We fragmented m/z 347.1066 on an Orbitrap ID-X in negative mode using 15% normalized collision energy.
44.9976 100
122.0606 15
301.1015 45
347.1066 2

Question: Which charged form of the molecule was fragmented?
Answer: [M+HCOO]-
Question: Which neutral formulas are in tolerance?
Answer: C15H20ClFO3 (-0.3 ppm), C16H18N2O2S (-1.7 ppm), C10H17F3N2O5 (-1.9 ppm), C13H16F2N2O4 (+1.9 ppm), C9H18N8S2 (-3.9 ppm); 25 CHNOPSFCl formulas within 5 ppm
Question: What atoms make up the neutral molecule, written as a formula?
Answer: C16H18N2O2S
Question: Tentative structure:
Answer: COc1cccc(NC(=O)NCC2(c3cccs3)CC2)c1
